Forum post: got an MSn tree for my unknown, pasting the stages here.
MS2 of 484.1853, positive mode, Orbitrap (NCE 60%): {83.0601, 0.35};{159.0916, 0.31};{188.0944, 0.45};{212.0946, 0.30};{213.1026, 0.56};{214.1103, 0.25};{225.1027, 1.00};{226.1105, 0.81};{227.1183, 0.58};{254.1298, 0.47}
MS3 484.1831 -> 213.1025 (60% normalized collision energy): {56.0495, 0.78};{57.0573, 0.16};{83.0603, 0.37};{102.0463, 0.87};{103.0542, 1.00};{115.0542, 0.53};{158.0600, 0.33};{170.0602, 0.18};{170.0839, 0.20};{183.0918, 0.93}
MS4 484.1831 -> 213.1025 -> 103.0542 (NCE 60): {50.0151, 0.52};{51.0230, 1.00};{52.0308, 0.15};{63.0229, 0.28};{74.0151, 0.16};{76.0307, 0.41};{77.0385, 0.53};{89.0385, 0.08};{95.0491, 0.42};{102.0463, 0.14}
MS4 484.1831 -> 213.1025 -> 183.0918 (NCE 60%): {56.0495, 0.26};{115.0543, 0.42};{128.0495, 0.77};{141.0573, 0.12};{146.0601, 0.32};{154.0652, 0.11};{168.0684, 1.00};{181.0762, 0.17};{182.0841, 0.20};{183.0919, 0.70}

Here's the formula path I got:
C26H25F3N3O3+ -(C13H12F3NO2)-> C13H13N2O+ -(C5H6N2O)-> C8H7+
C26H25F3N3O3+ -(C13H12F3NO2)-> C13H13N2O+ -(CH2O)-> C12H11N2+
ADDUCT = [M+H]+
FORMULA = C26H24F3N3O3
NAME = gamma-Secretase Modulators
SMILES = C1CC2COCC(c3cc(F)c(F)c(F)c3)N2C(=O)C1=Cc1ccc(-n2cnc(C)c2)c(OC)c1
